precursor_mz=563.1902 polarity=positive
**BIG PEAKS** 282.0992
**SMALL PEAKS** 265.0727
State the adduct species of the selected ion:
[2M+H]+
Best-fit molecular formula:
C14H11N5O2
Which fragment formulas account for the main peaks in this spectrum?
282.0992 C14H12N5O2+, 265.0727 C14H9N4O2+
Putative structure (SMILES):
NC(=O)c1n[nH]c2ccc(NC(=O)c3cccnc3)cc12
Which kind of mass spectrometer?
Bruker timsTOF Pro 2
Collision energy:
20 eV
CCS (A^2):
226.2
